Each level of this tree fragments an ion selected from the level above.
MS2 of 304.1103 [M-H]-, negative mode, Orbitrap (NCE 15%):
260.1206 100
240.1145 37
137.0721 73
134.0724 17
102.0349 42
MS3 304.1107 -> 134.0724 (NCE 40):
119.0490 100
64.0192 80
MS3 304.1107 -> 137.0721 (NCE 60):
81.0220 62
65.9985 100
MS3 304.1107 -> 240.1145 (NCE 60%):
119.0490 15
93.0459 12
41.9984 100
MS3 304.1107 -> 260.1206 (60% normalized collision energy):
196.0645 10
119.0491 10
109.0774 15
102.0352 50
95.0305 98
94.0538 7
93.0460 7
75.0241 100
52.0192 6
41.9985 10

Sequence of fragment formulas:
C15H15FN3O3- -(C8H7FO3)-> C7H8N3-
C15H15FN3O3- -(C8H6FNO2)-> C7H9N2O-
C15H15FN3O3- -(CHFO2)-> C14H14N3O-
C15H15FN3O3- -(CO2)-> C14H15FN3O-
Formula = C15H16FN3O3
Smiles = Cc1nn(C)c(C)c1C(=O)NC(C(=O)O)c1ccccc1F
